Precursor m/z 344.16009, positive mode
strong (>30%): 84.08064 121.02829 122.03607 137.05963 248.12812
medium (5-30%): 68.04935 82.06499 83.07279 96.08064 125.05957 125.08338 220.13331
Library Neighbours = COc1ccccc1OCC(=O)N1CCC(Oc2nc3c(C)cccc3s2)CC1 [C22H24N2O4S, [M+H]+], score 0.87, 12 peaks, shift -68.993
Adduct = [M+H]+
Candidate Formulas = C16H23F2N3OS (-0.5 ppm), C18H21N3O4 (-1.1 ppm), C19H22FN3S (+2.8 ppm), C11H18FN9O3 (+3.4 ppm), C9H20F3N9S (+4.0 ppm); 25 CHNOPSFCl formulas within 5 ppm
Formula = C18H21N3O4
Precursor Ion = C18H22N3O4+
Fragments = 248.12812 C14H18NO3+, 137.05963 C8H9O2+, 122.03607 C7H6O2+
Smiles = c1ccc(OC)c(OCC(=O)N2CCCC(Oc3ncccn3)C2)c1
Instrument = Orbitrap ID-X, MSn scans merged into one pseudo-MS2
Collision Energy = merged NCE 15/20/40/60
